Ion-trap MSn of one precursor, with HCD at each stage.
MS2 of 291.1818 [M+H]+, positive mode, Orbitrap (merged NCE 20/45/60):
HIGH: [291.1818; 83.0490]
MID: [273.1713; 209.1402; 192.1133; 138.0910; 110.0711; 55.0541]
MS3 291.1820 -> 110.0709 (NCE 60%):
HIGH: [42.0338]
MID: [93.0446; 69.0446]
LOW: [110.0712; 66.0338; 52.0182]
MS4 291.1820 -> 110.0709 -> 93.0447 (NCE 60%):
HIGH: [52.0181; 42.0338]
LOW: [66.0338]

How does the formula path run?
C15H23N4O2+ -(C10H15NO2)-> C5H8N3+ -(H3N)-> C5H5N2+
What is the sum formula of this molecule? C15H22N4O2. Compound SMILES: Cc1nccc(NC2COCCC2NC(=O)C2CC2C)n1.
